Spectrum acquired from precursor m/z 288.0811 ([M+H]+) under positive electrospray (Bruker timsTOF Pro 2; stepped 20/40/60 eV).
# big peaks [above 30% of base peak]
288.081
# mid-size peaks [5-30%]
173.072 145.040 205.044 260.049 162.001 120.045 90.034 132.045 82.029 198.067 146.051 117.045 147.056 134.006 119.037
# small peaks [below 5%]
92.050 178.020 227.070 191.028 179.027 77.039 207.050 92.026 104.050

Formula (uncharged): C14H13N3O2S
Annotated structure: O=c1c2ccccc2nc(SCc2ccon2)n1CC
